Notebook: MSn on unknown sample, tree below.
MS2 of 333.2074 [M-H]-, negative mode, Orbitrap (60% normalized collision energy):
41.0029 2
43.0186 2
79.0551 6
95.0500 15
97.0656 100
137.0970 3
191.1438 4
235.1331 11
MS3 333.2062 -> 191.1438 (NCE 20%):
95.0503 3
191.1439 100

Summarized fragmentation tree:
C20H29O4- -(C7H10O3)-> C13H19O-
Formula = C20H30O4
Name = challenge-153
Smiles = C=CC1(C)CC(O)C2(CCC3C(C)(C(=O)O)CCCC3(C)C2=O)C1
